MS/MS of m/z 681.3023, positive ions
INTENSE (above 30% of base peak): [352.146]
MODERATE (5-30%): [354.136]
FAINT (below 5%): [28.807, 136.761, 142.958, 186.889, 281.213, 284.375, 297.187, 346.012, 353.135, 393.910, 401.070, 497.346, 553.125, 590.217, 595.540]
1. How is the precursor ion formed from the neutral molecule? [2M+Na]+
2. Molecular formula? C18H23N3OS
3. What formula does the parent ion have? C36H46N6NaO2S2+
4. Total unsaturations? 9
5. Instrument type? Bruker timsTOF Pro 2
6. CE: 60 eV
7. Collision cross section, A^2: 268.0
